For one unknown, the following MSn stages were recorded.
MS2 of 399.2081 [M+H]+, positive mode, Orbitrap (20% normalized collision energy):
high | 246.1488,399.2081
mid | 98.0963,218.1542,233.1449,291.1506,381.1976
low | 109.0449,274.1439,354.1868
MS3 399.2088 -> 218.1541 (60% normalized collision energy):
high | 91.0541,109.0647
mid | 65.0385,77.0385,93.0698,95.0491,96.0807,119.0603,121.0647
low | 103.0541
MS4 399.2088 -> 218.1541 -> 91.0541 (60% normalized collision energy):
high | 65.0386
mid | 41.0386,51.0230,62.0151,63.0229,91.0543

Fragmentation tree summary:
C23H28FN2O3+ -(C9H8FNO2)-> C14H20NO+ -(C7H13NO)-> C7H7+
Question: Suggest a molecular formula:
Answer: C23H27FN2O3
Question: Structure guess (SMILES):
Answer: Cc1cccc(OCC(=O)N2CCCC(C)(C(=O)NCc3cccc(F)c3)C2)c1
Question: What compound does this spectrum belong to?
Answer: N-[(3-FLUOROPHENYL)METHYL]-3-METHYL-1-[2-(3-METHYLPHENOXY)ACETYL]PIPERIDINE-3-CARBOXAMIDE
